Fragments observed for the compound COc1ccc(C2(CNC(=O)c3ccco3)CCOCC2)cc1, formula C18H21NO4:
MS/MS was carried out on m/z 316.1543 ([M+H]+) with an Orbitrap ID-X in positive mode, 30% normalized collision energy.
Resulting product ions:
45.0333 4
47.0126 25
73.0644 4
75.0437 12
119.0489 13
119.0852 3
121.0280 14
121.0644 14
147.0437 3
149.0594 100
155.0488 9
163.0389 3
165.0543 12
